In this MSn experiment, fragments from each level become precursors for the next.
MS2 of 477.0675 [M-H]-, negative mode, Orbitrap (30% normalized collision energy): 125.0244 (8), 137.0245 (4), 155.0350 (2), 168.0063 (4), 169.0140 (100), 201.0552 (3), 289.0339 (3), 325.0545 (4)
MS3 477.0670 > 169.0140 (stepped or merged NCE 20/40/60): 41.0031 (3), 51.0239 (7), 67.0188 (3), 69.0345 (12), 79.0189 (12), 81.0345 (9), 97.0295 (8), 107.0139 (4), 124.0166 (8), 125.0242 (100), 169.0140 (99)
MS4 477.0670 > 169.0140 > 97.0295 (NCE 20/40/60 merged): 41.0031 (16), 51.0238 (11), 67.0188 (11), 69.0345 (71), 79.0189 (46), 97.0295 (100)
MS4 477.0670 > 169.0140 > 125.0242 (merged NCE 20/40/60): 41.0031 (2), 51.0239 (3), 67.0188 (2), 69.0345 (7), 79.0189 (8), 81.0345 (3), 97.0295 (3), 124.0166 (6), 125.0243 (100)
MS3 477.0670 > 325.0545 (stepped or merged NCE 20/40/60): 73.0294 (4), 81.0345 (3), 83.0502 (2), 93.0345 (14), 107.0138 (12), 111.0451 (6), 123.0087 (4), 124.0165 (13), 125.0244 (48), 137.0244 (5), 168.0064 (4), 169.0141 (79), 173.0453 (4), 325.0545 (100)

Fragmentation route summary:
C21H17O13- -(C14H12O8)-> C7H5O5- -(C2O3)-> C5H5O2-
C21H17O13- -(C14H12O8)-> C7H5O5- -(CO2)-> C6H5O3-
C21H17O13- -(C7H4O4)-> C14H13O9-
1. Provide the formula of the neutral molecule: C21H18O13
2. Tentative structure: O=C(O)C1=CC(O)C(OC(=O)c2cc(O)c(O)c(O)c2)C(OC(=O)c2cc(O)c(O)c(O)c2)C1
3. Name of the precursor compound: 3,4-Di-o-galloylshikimicacid
